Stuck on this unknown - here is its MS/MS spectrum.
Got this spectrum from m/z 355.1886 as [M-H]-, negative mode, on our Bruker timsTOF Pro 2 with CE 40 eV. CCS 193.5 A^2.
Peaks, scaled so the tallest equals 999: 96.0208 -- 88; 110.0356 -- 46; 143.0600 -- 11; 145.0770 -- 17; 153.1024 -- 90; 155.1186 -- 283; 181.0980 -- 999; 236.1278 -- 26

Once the [M-H]- adduct is accounted for, M = 355.1886 + 1.0073 = 356.1959 Da.
Formula: C18H24N6O2, -0.6 ppm, RDBE 10 (one of 44 candidates at 10 ppm).
Fragment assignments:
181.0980 C9H13N2O2-, loss of C9H10N4
155.1186 C8H15N2O-, loss of C10H8N4O
153.1024 C8H13N2O-, loss of C10H10N4O
110.0356 C4H4N3O-, loss of C14H19N3O
96.0208 C3H2N3O-, loss of C15H21N3O
Matched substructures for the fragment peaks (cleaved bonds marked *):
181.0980 *C(=O)NCC(=O)NC1CCCCC1
155.1186 *NCC(=O)NC1CCCCC1
153.1024 *NCC(=O)NC1CCCCC1
Matched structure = 2-{[(1-benzyl-1H-1,2,3-triazol-4-yl)carbamoyl]amino}-N-cyclohexylacetamide, C18H24N6O2, O=C(CNC(=O)Nc1cn(Cc2ccccc2)nn1)NC1CCCCC1
